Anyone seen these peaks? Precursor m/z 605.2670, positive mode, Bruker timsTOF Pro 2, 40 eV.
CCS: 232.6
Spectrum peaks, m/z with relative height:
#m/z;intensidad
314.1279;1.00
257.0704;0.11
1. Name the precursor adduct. [2M+Na]+
2. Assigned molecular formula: C15H18FN3O2
